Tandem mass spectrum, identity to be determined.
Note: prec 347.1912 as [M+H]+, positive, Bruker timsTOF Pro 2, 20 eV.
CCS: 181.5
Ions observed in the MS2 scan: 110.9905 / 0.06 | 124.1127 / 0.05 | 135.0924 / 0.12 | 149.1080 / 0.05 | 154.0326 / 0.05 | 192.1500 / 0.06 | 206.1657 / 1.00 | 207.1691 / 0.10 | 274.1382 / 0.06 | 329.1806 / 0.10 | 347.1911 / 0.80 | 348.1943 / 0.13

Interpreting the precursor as [M+H]+ gives M = 347.1912 - 1.0073, i.e. 346.1839 Da.
Note: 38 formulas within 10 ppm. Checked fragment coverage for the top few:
C15H27FN4O2S +0.1 ppm, 83%
C18H26N4OS +3.4 ppm, 87%
C15H24F2N4O3 +6.6 ppm, 84%
C18H23FN4O2 +9.9 ppm, 81%
The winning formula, C18H26N4OS, shows a +3.4 ppm deviation and RDBE 8.
Product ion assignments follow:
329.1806 C18H25N4S+, loss of water (H2O)
274.1382 C15H20N3S+, loss of C3H7NO
206.1657 C12H20N3+, loss of C6H7NOS
192.1500 C11H18N3+, loss of C7H9NOS
135.0924 C8H11N2+, loss of C10H16N2OS
Identified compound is N-{[(2R,3S)-1-ethyl-2-(1-methyl-1H-pyrazol-4-yl)piperidin-3-yl]methyl}-N-methylthiophene-2-carboxamide; C18H26N4OS; CCN1CCCC(CN(C)C(=O)c2cccs2)C1c1cnn(C)c1
